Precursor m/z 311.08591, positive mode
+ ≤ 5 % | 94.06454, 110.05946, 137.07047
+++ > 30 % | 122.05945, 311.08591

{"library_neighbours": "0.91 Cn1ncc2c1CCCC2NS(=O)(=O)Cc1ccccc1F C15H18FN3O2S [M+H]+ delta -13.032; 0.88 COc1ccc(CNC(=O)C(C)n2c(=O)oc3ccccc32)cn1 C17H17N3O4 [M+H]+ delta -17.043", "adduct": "[M+H]+", "formula": "C14H15FN2O3S", "smiles": "COc1ncccc1CN(C)S(=O)(=O)c1ccccc1F", "name": "2-FLUORO-N-[(2-METHOXYPYRIDIN-3-YL)METHYL]-N-METHYLBENZENE-1-SULFONAMIDE", "instrument": "Orbitrap ID-X", "collision_energy": "NCE 20"}
